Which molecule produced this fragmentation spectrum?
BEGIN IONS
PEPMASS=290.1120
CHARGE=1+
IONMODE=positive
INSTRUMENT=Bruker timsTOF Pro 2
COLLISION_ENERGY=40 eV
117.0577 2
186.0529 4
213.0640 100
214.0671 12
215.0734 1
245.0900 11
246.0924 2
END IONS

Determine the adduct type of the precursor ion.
[M+H]+
Q: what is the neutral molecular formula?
C12H14F3N3O2
Detected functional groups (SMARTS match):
amide, methoxy, pyridine, pyrrolidine, trifluoromethyl
In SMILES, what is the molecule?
COC1CC(C(N)=O)N(c2cc(C(F)(F)F)ccn2)C1
